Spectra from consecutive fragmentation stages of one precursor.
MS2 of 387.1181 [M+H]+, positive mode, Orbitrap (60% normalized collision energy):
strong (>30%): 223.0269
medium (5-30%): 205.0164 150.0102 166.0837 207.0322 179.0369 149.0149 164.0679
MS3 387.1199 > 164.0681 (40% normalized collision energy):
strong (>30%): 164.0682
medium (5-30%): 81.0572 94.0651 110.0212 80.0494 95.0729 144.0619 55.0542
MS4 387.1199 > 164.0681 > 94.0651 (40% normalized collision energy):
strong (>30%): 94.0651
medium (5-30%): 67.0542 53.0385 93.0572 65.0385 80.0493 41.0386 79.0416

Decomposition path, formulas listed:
C17H19ClF3N4O+ -(C10H10ClN3O)-> C7H9F3N+ -(CHF3)-> C6H8N+
- What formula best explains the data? C17H18ClF3N4O
- Structural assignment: O=C(NCC1CCN(CC(F)(F)F)C1)c1cc(-c2ccccc2Cl)n[nH]1
